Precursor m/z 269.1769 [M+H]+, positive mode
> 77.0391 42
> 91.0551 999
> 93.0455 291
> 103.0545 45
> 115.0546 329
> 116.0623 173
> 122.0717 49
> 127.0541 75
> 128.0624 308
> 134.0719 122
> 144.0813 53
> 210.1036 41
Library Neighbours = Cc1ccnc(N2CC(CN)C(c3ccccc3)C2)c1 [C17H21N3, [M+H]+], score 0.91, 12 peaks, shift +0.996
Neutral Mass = 268.1688
Formula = C16H20N4
Fragments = 128.0624 C10H8+, 116.0623 C9H8+, 115.0546 C9H7+, 93.0455 C5H5N2+, 91.0551 C7H7+
Diagnostic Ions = 91.0551 = benzyl/tropylium, 77.0391 = phenyl
Smiles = Cc1nccnc1N1CC(CN)C(c2ccccc2)C1
Instrument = Bruker timsTOF Pro 2
Collision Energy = 60 eV
Ccs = 164.9
